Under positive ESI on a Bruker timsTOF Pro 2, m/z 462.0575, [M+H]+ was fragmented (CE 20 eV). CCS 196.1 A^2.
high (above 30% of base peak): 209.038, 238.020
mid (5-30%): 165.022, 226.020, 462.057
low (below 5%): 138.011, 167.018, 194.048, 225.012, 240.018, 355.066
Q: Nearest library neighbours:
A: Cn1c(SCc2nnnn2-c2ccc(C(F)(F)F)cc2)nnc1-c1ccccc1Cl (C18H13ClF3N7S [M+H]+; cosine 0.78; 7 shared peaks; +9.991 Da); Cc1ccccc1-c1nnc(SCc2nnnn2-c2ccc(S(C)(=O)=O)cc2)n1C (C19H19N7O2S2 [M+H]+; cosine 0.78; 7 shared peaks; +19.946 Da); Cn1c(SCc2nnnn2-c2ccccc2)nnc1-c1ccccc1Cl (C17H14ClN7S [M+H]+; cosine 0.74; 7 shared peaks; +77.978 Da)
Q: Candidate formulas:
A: C18H16ClN7O2S2 (+1.5 ppm), C29H10F3NS (+3.5 ppm), C21H14F3N3O2S2 (+4.9 ppm), C14H18F2NO12P (-7.0 ppm); 378 CHNOPSFCl formulas within 10 ppm
Q: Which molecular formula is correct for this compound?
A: C18H16ClN7O2S2
Q: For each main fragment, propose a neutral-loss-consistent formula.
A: 238.020 C10H9ClN3S+, 226.020 C9H9ClN3S+
Q: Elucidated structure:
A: Cn1c(SCc2nnnn2-c2ccc(S(C)(=O)=O)cc2)nnc1-c1ccccc1Cl
